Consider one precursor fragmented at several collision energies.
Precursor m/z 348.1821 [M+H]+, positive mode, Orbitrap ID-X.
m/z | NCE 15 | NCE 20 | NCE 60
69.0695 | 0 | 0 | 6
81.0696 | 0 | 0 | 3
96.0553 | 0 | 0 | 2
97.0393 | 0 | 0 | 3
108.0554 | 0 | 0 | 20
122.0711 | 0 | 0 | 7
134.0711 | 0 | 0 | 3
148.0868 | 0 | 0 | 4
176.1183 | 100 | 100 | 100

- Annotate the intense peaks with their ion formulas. 176.1183 C10H14N3+; 108.0554 C5H6N3+
- Which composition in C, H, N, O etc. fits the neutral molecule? C20H21N5O
- Structure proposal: c1ccc(-c2cc(OCC3CCN(c4cnccn4)CC3)ncn2)cc1
